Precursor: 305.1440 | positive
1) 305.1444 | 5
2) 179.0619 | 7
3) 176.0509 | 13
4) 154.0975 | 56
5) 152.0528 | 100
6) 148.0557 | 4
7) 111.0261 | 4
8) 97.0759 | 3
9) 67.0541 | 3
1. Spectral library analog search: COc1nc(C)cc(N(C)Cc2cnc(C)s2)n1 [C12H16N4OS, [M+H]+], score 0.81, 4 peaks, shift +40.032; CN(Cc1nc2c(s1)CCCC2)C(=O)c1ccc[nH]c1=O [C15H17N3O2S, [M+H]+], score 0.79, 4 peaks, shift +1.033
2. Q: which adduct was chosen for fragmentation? [M+H]+
3. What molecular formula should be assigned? C15H20N4OS
4. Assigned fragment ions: 154.0975 C7H12N3O+, 152.0528 C8H10NS+
5. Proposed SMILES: COc1nc(C)cc(N(C)Cc2nc3c(s2)CCCC3)n1
6. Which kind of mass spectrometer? Orbitrap ID-X
7. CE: NCE 45%
